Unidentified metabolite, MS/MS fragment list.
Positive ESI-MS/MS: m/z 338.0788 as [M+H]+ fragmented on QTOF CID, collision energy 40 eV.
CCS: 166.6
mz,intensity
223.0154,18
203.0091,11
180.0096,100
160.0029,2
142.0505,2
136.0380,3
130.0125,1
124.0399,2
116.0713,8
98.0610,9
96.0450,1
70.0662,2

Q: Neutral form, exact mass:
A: 337.0708
Q: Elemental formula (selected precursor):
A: C12H15F3N3O3S+
Q: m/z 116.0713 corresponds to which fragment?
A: C5H10NO2+
Q: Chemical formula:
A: C12H14F3N3O3S
Q: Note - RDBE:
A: 6
Q: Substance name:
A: 1-{[2,2,2-trifluoro-1-(4-methyl-1,3-thiazol-2-yl)ethyl]carbamoyl}pyrrolidine-3-carboxylic acid
Q: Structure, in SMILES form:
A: O=C(NC(c1nc(C)cs1)C(F)(F)F)N1CCC(C(=O)O)C1
